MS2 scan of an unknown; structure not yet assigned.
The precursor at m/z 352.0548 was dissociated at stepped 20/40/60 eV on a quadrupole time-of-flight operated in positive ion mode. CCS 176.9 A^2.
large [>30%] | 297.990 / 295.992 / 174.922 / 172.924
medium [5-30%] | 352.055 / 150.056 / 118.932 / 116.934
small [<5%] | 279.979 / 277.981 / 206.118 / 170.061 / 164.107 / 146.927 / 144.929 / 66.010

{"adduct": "[M+H]+", "neutral_mass": "351.0470", "precursor_ion": "C16H19BrNO3+", "fragments": "295.992 C12H11BrNO3+, 172.924 C5H2BrO2+, 116.934 C3H2Br+", "neutral_losses": "C4H8 (butene) to 295.992", "formula": "C16H18BrNO3", "groups": "amide, methoxy, benzene ring, furan, aryl bromide", "name": "5-bromo-N-(5-tert-butyl-2-methoxyphenyl)furan-2-carboxamide", "smiles": "COc1ccc(C(C)(C)C)cc1NC(=O)c1ccc(Br)o1"}
